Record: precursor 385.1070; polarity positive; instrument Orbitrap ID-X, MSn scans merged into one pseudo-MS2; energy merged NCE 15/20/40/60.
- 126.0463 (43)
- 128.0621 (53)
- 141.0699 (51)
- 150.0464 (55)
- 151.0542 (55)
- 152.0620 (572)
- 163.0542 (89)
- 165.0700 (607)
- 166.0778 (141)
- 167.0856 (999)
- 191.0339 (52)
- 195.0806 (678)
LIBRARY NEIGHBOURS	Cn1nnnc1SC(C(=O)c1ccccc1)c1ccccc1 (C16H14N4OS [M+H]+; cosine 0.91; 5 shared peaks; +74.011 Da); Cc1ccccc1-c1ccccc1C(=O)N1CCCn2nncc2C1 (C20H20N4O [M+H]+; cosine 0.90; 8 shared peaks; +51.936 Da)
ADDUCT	[M+H]+
NEUTRAL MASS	384.0998
FORMULA	C24H16O5
PRECURSOR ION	C24H17O5+
FRAGMENTS	195.0806 C14H11O+; 167.0856 C13H11+; 165.0700 C13H9+
SMILES	O=C(OC(C(=O)c1ccccc1)c1ccccc1)c1cc2ccccc2oc1=O
